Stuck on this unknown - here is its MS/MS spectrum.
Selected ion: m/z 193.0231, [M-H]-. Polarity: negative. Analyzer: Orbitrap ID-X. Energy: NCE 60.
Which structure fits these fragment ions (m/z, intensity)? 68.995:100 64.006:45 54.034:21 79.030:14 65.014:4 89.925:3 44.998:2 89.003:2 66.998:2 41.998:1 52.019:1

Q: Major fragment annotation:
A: 79.030 C4H3N2-, 68.995 CF3-, 65.014 C3HN2-, 64.006 C3N2-
Q: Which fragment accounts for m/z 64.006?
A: C3N2-
Q: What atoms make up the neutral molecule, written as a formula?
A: C6H5F3N2O2
Q: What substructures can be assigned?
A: carboxylic acid, pyrazole, trifluoromethyl
Q: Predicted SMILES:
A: Cn1nc(C(F)(F)F)cc1C(=O)O
